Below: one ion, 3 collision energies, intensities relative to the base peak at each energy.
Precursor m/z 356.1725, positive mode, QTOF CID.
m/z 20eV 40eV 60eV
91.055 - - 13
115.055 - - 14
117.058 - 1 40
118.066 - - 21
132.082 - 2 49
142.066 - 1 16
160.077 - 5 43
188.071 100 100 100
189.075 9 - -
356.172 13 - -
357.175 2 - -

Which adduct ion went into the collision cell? [M+H]+. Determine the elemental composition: C18H21N5O3. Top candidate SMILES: CN1C(=O)CCc2cc(C(=O)N3CCCCC3c3nc(=O)[nH][nH]3)ccc21.
